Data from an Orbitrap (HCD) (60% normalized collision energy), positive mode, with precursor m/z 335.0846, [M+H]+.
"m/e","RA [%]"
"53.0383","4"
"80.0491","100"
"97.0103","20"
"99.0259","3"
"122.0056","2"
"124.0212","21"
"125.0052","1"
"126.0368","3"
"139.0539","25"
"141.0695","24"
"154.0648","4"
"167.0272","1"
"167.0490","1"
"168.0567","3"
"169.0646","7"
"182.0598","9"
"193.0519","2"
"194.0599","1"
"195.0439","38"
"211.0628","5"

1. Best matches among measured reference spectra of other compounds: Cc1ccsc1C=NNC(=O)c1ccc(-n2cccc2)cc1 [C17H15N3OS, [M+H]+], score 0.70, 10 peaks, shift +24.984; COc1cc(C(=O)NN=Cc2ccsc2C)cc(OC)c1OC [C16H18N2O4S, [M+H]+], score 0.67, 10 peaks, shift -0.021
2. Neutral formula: C19H14N2O2S
3. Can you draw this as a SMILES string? Cc1ccsc1C=NNC(=O)c1cc2c(ccc3ccccc32)o1
4. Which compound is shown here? N'-[(3-methyl-2-thienyl)methylene]naphtho[2,1-b]furan-2-carbohydrazide
